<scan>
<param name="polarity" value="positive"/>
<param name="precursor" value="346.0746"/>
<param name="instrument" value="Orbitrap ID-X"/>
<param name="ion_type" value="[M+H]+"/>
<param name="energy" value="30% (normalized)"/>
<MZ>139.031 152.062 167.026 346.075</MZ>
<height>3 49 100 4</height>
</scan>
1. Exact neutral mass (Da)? 345.0680
2. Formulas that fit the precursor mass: C20H12ClN3O (+1.3 ppm), C17H13ClFN3O2 (-2.1 ppm), C11H21Cl2N3O3S (-2.2 ppm), C18H11N5OS (-3.2 ppm); 47 CHNOPSFCl formulas within 5 ppm
3. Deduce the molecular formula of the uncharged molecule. C17H13ClFN3O2
4. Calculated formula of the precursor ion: C17H14ClFN3O2+
5. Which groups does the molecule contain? amide, benzene ring, pyrazole, aryl fluoride, aryl chloride
6. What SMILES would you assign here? O=C(Nc1n[nH]c2ccc(F)cc12)C1CCOc2ccc(Cl)cc21
